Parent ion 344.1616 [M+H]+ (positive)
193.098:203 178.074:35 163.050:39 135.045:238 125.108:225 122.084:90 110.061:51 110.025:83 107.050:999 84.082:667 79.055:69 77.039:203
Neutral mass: 343.1532. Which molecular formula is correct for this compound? C18H21N3O4. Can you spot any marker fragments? 77.039 = phenyl. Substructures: carboxylic acid; amide; benzene ring; pyrimidine. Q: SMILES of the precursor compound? Cc1nc(C(C)(C)C)[nH]c(=O)c1C(=O)NCc1ccc(C(=O)O)cc1. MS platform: Bruker timsTOF Pro 2. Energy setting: 60 eV. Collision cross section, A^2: 193.3.
